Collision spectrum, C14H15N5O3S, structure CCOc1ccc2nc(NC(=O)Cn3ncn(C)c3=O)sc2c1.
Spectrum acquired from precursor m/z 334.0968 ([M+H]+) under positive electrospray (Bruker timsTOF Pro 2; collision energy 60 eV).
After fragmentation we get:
strong (>30%): 167.0276 [C7H7N2OS+] 112.0510 [C4H6N3O+] 152.0169 [C7H6NOS+]
medium (5-30%): 125.0058 150.0011 [C7H4NOS+] 179.0278 [C8H7N2OS+] 166.0192 193.0069 [C8H5N2O2S+] 151.0083 138.0244 [C6H6N2S+] 165.0117 [C7H5N2OS+] 140.0176 195.0593 [C9H11N2OS+] 100.0512 [C3H6N3O+] 97.0109 122.9900 177.0122 [C8H5N2OS+] 165.9966 134.0473 122.0060 [C6H4NS+]
Ion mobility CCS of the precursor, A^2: 178.7
